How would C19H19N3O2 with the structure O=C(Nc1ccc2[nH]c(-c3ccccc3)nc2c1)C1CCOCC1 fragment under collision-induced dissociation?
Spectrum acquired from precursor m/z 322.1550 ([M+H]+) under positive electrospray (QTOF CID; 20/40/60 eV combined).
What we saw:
80.0502,4
182.0843,6
208.0874,11
209.0949,19
210.1030,36
236.0824,4
322.1562,100
